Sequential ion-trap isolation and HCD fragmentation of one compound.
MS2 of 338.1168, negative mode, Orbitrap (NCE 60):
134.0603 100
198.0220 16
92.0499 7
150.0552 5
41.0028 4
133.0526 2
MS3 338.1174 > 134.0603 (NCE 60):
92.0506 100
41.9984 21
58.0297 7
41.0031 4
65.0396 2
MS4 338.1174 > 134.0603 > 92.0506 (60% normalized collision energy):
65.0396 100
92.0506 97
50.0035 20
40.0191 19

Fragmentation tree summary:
C15H20N3O4S- -(C7H12N2O3S)-> C8H8NO- -(C2H2O)-> C6H6N-
1. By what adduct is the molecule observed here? [M-H]-
2. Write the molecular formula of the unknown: C15H21N3O4S
3. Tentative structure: CC(=O)Nc1ccc(S(=O)(=O)NNC(=O)C2CCCCC2)cc1
4. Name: N-(4-{[2-(cyclohexylcarbonyl)hydrazino]sulfonyl}phenyl)acetamide
